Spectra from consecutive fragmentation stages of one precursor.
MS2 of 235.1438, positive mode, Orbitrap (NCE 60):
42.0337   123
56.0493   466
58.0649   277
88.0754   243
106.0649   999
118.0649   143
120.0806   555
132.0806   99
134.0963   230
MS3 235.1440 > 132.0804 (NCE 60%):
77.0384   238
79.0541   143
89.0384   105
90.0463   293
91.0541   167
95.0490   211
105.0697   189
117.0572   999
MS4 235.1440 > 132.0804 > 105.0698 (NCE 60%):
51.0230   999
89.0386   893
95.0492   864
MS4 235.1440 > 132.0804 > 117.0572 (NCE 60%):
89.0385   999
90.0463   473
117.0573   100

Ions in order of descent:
C13H19N2O2+ -(C4H9NO2)-> C9H10N+ -(CHN)-> C8H9+
C13H19N2O2+ -(C4H9NO2)-> C9H10N+ -(CH3)-> C8H7N+
{"adduct": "[M+H]+", "formula": "C13H18N2O2", "smiles": "O=C(O)CN1CCCN(c2ccccc2)CC1"}
